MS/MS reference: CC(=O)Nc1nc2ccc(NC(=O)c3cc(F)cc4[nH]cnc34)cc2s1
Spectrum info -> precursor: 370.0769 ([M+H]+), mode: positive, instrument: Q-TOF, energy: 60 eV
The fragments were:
163.0331:100 135.0360:86[C7H4FN2+] 166.0440:37 122.0065:25 108.0254:23 310.0562:13[C15H9FN5S+] 165.0362:11 167.0288:10
